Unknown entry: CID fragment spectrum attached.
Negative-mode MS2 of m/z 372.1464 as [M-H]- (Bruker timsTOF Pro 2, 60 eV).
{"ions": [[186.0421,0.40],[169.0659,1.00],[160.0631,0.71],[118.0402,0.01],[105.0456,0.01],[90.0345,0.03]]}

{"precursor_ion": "C21H18N5O2-", "formula": "C21H19N5O2", "smiles": "COc1ccc2cc(C(C)C(=O)Nc3nnc(-c4ccccn4)[nH]3)ccc2c1"}
